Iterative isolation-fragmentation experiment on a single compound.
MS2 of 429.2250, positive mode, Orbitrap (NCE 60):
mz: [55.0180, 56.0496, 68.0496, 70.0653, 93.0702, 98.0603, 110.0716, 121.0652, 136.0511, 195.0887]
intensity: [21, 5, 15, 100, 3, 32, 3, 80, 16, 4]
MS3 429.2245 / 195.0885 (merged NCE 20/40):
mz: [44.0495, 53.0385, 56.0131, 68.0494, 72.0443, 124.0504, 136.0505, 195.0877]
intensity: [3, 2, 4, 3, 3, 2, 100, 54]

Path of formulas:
C21H29N6O4+, minus C13H18N2O2 gives C8H11N4O2+
ADDUCT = [M+H]+
FORMULA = C21H28N6O4
SMILES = CNC(=O)Cn1nc(NC(=O)NC(C)c2ccc(OCC(=O)NC3CC3)cc2)cc1C
